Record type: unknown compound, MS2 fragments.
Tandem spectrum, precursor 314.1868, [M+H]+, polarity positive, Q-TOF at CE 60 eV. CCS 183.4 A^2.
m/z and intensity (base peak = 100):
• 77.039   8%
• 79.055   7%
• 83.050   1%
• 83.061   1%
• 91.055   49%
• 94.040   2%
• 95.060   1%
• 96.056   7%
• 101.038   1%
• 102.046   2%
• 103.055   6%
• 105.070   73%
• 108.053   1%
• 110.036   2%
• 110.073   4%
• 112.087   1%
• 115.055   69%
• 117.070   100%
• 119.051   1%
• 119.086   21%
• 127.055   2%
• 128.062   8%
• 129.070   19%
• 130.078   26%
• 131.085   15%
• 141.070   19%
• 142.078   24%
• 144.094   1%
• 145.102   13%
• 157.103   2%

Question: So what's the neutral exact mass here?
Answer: 313.1790
Question: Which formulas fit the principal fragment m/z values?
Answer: 117.070 C9H9+; 115.055 C9H7+; 105.070 C8H9+
Question: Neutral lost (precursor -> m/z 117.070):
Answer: C9H15N3O2
Question: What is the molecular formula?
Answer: C18H23N3O2
Question: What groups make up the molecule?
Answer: amide; benzene ring; pyrazole
Question: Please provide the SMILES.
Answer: CCn1cc(NC(=O)C2(c3ccc(C)cc3)CCOCC2)cn1
Question: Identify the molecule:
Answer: N-(1-ethyl-1H-pyrazol-4-yl)-4-(4-methylphenyl)oxane-4-carboxamide
